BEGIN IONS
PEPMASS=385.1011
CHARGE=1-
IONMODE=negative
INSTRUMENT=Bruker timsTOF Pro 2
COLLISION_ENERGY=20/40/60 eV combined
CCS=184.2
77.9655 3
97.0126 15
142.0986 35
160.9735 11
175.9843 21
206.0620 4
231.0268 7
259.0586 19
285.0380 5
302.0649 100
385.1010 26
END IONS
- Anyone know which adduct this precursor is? [M-H]-
- From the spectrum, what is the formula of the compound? C15H22N4O4S2
- Moieties: amide; tertiary amine; sulfonamide; urea; piperazine; thiophene
- Structure, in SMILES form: Cc1ccc(S(=O)(=O)N2CCN(CC(=O)NC(=O)NC3CC3)CC2)s1
